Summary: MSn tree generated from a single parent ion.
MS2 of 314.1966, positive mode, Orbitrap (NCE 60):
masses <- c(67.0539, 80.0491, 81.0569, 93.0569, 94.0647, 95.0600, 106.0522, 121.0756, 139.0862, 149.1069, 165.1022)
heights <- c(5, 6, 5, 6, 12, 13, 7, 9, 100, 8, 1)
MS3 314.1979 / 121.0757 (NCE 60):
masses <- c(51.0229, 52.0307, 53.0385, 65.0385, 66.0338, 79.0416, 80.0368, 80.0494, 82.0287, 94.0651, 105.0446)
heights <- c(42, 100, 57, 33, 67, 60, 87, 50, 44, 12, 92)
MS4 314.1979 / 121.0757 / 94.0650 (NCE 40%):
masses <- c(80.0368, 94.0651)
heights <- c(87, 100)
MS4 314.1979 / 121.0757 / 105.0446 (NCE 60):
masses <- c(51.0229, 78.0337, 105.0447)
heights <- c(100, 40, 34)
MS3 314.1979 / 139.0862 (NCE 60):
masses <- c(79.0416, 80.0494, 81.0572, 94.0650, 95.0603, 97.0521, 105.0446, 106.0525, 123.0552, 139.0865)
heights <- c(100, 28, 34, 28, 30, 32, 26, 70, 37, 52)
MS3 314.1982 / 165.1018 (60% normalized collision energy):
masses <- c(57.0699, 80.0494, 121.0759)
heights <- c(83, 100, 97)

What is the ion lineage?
C17H24N5O+, minus C10H15N3O gives C7H9N2+, minus CHN gives C6H8N+
C17H24N5O+, minus C10H15N3O gives C7H9N2+, minus CH4 gives C6H5N2+
Identify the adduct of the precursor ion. [M+H]+. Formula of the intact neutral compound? C17H23N5O. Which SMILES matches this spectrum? CN(C)c1ccnc(C(=O)N2CCCCC2c2ccnn2C)c1.
